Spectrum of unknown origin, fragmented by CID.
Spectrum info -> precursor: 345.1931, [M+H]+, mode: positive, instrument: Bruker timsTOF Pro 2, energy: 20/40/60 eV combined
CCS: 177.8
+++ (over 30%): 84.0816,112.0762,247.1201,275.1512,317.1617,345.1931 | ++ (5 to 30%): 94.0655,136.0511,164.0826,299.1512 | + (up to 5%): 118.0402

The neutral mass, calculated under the [M+H]+ assumption, is 345.1931 - 1.0073 = 344.1858 Da.
Candidates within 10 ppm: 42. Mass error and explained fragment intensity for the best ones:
C11H24N10OS +0.9 ppm, 100%
C16H29N2O4P -1.9 ppm, 100%
C18H24N4O3 +2.9 ppm, 100%
Parsimony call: C18H24N4O3 (+2.9 ppm, RDBE 9) beats C11H24N10OS, which covers the fragments equally but needs more heteroatom kinds.
Fragment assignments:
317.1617 C16H21N4O3+, loss of ethylene (C2H4)
275.1512 C14H19N4O2+, loss of C4H6O
247.1201 C12H15N4O2+, loss of C6H10O
112.0762 C6H10NO+, loss of C12H15N3O2
84.0816 C5H10N+, loss of C13H15N3O3; tetrahydropyridinium (piperidine type)
The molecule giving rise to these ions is CCOc1ncccc1-c1noc(C2CCN(C(=O)C(C)C)CC2)n1 (C18H24N4O3).
